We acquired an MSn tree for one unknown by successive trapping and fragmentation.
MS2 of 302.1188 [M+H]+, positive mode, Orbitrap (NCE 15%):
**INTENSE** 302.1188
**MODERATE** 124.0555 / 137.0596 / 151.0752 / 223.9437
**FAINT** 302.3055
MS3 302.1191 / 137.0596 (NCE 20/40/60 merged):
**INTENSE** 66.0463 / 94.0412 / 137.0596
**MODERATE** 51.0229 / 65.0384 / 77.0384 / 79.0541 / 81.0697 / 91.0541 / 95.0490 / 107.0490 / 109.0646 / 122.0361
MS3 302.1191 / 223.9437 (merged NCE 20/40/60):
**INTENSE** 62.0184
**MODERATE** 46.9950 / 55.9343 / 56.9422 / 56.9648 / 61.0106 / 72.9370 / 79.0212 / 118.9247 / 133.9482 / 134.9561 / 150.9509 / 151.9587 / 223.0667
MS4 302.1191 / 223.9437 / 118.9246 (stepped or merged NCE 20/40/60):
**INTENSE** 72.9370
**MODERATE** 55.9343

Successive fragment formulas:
C17H17FNO3+, minus C9H8FNO gives C8H9O2+
1. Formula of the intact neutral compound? C17H16FNO3
2. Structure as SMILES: COc1cccc2c1OC(C)C(=O)N(c1ccccc1F)C2
